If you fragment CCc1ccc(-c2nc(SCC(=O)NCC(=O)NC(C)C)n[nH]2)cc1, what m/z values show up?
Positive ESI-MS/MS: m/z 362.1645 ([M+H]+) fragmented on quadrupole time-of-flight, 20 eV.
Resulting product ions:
Strong, > 30 % at m/z 246.070; 303.092; 362.165.
Medium, 5–30 % at m/z 117.103; 218.075; 248.068; 275.097.
Weak, ≤ 5 % at m/z 157.098; 305.090.
CCS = 187.2
